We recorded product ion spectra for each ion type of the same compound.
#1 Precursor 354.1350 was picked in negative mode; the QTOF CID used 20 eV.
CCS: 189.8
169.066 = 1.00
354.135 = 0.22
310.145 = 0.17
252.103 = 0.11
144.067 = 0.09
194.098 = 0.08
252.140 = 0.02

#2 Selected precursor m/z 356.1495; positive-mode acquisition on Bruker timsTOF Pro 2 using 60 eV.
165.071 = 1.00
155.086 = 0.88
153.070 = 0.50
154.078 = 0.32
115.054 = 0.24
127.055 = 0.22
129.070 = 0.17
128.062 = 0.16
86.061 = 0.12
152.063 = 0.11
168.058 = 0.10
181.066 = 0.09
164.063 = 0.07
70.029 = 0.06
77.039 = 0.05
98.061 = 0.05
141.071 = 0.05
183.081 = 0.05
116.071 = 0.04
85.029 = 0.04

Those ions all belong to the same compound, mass 355.1423 from 354.1350 as [M-H]-, 355.1422 from 356.1495 as [M+H]+.
Formula	C20H21NO5
Fragments	from the [M+H]+ precursor, 165.071 C13H9+, 155.086 C12H11+, 154.078 C12H10+, 153.070 C12H9+, 86.061 C4H8NO+
Smiles	O=C(O)CC1COCCN1C(=O)COc1ccccc1-c1ccccc1
